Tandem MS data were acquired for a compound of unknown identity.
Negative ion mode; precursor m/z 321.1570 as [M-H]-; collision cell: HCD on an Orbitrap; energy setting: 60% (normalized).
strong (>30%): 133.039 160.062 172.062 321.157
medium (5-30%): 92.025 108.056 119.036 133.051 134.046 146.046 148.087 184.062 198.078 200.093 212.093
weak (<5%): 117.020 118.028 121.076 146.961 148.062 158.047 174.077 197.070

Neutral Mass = 322.1654
Precursor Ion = C16H17N8-
Fragments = 198.078 C10H8N5-, 172.062 C8H6N5-, 160.062 C7H6N5-, 133.039 C5H3N5-, 92.025 C4H2N3-
Diagnostic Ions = 134.046 = deprotonated adenine
Formula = C16H18N8
Rdbe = 12
Groups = aniline nitrogen; pyrrolidine; imidazole; pyrimidine
Smiles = Cc1cc(N2CC3CN(c4ncnc5nc[nH]c45)CC3C2)ncn1
Name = 6-[5-(6-methylpyrimidin-4-yl)-octahydropyrrolo[3,4-c]pyrrol-2-yl]-9H-purine
